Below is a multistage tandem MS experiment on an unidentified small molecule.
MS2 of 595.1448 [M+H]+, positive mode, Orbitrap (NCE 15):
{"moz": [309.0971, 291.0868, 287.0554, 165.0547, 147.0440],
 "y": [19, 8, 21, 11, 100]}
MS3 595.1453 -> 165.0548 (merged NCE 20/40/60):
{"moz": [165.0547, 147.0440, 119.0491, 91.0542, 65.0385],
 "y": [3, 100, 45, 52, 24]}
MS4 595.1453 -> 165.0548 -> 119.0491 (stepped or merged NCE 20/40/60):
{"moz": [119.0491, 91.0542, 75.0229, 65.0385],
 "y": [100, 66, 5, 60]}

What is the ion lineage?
C30H27O13+ -(C21H18O10)-> C9H9O3+ -(CH2O2)-> C8H7O+
Chemical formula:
C30H26O13
Likely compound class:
Flavonoids / Flavonoid glycosides
Biosynthetic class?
Shikimates and Phenylpropanoids > Flavonoids > Flavonols
Structural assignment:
O=C(C=Cc1ccc(O)cc1)OCC1OC(Oc2c(-c3ccc(O)cc3)oc3cc(O)cc(O)c3c2=O)C(O)C(O)C1O
Identified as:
Tiliroside
Where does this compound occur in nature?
Quercus ilex, Phlomoides spectabilis and 44 more
